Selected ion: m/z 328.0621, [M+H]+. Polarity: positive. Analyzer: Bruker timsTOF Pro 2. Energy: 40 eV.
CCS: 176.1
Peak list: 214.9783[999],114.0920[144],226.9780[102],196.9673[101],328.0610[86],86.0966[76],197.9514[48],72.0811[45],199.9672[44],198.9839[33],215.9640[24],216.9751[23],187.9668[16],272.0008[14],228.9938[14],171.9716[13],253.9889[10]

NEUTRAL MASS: 327.0541
PRECURSOR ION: C14H16Cl2N3O2+
FRAGMENTS: 226.9780 C9H5Cl2N2O+, 214.9783 C8H5Cl2N2O+, 114.0920 C6H12NO+
FORMULA: C14H15Cl2N3O2
RDBE: 8
GROUPS: amide; benzene ring; pyrimidine; aryl chloride
SMILES: CCC(C)NC(=O)Cn1cnc2c(Cl)cc(Cl)cc2c1=O
